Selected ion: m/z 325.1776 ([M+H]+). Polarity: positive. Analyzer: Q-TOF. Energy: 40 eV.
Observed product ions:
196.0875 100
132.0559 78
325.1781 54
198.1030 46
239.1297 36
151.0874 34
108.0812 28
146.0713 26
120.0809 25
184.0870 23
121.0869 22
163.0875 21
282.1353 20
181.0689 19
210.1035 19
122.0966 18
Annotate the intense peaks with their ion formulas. 239.1297 C14H15N4+, 198.1030 C12H12N3+, 196.0875 C12H10N3+, 151.0874 C8H11N2O+, 132.0559 C7H6N3+
Propose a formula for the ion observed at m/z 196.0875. C12H10N3+
So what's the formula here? C17H20N6O
double_bond_equivalents: 11
Tentative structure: Cc1noc(C23CCN(C)CC2CN(c2ncccc2C#N)C3)n1
